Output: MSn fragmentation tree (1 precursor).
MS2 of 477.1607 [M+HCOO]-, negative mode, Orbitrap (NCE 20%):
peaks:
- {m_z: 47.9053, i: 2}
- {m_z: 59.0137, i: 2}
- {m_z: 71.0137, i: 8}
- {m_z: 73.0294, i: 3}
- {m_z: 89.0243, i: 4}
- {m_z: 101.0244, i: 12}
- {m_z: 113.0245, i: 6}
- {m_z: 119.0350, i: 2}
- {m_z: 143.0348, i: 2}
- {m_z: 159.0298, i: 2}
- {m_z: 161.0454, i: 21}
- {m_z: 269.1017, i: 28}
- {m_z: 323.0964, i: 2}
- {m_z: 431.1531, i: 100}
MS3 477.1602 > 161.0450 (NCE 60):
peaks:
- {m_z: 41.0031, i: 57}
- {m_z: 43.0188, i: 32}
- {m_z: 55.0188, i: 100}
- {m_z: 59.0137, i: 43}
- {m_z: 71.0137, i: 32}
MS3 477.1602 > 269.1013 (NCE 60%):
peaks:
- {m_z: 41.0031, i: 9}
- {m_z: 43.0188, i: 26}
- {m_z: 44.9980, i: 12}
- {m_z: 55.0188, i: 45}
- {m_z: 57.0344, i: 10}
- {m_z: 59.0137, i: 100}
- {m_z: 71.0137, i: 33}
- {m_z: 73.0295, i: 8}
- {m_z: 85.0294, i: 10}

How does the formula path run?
C20H29O13- -(C14H20O8)-> C6H9O5-
C20H29O13- -(C7H12O7)-> C13H17O6-
{"formula": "C19H28O11", "smiles": "OCC1OC(OCC2OC(OCc3ccccc3)C(O)C(O)C2O)C(O)C(O)C1O", "name": "Benzyl gentiobioside", "reported_from": "Prunus persica, Prunus cerasus"}
